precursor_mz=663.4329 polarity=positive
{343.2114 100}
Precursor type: [2M+Na]+. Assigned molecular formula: C17H28N4O2. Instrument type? Bruker timsTOF Pro 2. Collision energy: stepped 20/40/60 eV. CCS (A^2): 280.8.
